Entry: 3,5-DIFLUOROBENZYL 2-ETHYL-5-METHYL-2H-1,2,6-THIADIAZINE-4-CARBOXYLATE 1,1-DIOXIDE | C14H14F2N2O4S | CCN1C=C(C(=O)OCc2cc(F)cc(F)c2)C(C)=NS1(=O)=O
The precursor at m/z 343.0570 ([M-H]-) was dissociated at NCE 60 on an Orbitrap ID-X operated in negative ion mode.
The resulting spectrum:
41.998   10 / 61.970   15 / 63.962   31 / 77.965   100 / 79.957   16 / 79.981   11 / 80.037   9 / 93.014   23 / 106.017   21 / 108.032   10 / 109.040   14 / 113.020   89 / 123.019   15 / 139.036   8 / 151.036   8 / 192.062   12
